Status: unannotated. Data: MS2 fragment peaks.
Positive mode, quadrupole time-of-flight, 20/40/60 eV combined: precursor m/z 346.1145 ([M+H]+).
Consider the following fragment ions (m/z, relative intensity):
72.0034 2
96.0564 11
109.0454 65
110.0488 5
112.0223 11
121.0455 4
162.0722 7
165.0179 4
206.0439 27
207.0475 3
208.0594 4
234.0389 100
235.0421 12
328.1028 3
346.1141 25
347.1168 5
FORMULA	C16H16FN5OS
SMILES	c1cc(Cc2nc(C)c(C(=O)NCc3ncn(C)n3)s2)ccc1F
